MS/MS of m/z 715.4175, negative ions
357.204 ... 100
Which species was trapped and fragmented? [2M-H]-. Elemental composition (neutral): C18H26N6O2. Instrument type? Bruker timsTOF Pro 2. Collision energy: 40 eV. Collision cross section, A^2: 255.9.
